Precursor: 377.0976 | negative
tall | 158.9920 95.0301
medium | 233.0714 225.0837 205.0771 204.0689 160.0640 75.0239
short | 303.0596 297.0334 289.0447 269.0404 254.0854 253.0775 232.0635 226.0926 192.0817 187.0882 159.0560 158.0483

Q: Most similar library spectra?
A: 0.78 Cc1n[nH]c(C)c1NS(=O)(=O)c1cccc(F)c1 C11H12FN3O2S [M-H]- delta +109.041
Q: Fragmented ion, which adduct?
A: [M-H]-
Q: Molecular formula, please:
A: C18H19FN2O4S
Q: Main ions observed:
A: 160.0640 C9H8N2O-; 159.0560 C9H7N2O-; 158.9920 C6H4FO2S-; 95.0301 C6H4F-; 75.0239 C6H3-
Q: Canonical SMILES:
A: COCCN1C(=O)CCc2cc(NS(=O)(=O)c3ccccc3F)ccc21
Q: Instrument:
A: Bruker timsTOF Pro 2
Q: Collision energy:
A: 60 eV
Q: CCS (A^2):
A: 190.1
